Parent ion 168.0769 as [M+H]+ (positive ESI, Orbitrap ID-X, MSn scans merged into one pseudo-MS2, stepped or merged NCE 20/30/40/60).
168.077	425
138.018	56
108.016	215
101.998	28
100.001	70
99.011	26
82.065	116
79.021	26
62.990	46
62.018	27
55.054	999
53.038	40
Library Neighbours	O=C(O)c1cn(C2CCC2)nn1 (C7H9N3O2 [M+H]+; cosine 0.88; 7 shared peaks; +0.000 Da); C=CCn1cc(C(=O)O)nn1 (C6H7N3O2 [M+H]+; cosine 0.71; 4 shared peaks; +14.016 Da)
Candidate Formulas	C7H9N3O2 (+0.9 ppm)
Formula	C7H9N3O2
Precursor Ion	C7H10N3O2+
Rdbe	5
Groups	carboxylic acid
Smiles	O=C(O)c1cn(CC2CC2)nn1
